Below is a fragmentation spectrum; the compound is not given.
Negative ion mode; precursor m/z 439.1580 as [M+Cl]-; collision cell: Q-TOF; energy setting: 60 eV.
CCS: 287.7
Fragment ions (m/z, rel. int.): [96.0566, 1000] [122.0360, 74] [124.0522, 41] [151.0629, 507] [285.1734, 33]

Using [M+Cl]-, the arithmetic 439.1580 - 34.9694 gives 404.1886 Da for M.
Formula: C20H28N4O3S, +1.0 ppm, RDBE 9 (one of 113 candidates at 10 ppm).
Reading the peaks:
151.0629 C6H7N4O-, loss of C14H21ClO2S
124.0522 C5H6N3O-, loss of C15H22ClNO2S
122.0360 C5H4N3O-, loss of C15H24ClNO2S
96.0566 C4H6N3-, loss of C16H22ClNO3S
Fragment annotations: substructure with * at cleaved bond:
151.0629 *NCC(=O)Nc1cc(C)nn1*
124.0522 *C(=O)Nc1cc(C)nn1*
122.0360 *C(=O)Nc1cc(C)nn1*
96.0566 *Nc1cc(C)nn1*
Identified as Cc1cccc(C(C)(C)NCC(=O)Nc2cc(C)nn2C2CCS(=O)(=O)C2)c1 (molecular formula C20H28N4O3S).
